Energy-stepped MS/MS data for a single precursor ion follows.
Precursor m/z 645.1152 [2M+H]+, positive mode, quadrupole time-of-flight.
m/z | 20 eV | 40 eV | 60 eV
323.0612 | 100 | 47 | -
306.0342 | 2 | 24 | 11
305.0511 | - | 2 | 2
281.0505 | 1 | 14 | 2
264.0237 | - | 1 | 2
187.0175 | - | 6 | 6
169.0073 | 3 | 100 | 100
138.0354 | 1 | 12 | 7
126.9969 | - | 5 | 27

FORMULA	C13H11FN4O3S
SMILES	CC(=O)Nc1nc(C(=O)Nc2ccc(F)c(C(N)=O)c2)cs1
NAME	N-(3-carbamoyl-4-fluorophenyl)-2-acetamido-1,3-thiazole-4-carboxamide
